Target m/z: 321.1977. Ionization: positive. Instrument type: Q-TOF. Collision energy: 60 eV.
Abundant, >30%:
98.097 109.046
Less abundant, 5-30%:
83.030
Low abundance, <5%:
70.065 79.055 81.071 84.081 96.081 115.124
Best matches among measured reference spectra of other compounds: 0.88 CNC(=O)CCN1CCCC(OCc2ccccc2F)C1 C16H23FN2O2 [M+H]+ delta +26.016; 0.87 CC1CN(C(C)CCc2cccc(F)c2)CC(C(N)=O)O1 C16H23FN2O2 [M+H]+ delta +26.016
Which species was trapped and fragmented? [M+H]+
Q: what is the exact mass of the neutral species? 320.1900
Which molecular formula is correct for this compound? C18H25FN2O2
Key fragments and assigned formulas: 109.046 C7H6F+; 98.097 C6H12N+; 96.081 C6H10N+
Identity: N-({1-[2-(3-fluorophenyl)acetyl]piperidin-3-yl}methyl)-2-methylpropanamide
SMILES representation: CC(C)C(=O)NCC1CCCN(C(=O)Cc2cccc(F)c2)C1
